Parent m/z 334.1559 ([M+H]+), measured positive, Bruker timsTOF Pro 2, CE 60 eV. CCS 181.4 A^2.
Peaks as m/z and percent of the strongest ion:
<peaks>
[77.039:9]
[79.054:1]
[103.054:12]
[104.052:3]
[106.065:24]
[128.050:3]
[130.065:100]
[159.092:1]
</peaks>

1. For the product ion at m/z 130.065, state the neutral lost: C11H12N2O2
2. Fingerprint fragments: 130.065 = indolylmethyl (quinolinium), 77.039 = phenyl
3. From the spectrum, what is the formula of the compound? C20H19N3O2
4. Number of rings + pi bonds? 13
5. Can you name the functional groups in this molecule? amide; lactam; benzene ring; indole
6. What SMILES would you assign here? O=C(Cc1c[nH]c2ccccc12)NC1CCN(c2ccccc2)C1=O
